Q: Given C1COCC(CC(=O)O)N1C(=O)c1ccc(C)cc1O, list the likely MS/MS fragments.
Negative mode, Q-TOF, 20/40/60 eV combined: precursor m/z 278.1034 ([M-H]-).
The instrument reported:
83.0127:2 92.0258:6 101.0237:58 106.0415:5 107.0496:62 132.0450:12 144.0664:12 146.0610:4 149.0609:3 151.0398:12 164.0717:3 176.0715:57 192.0663:7 194.0820:12 234.1137:100 260.0937:2 278.1025:33
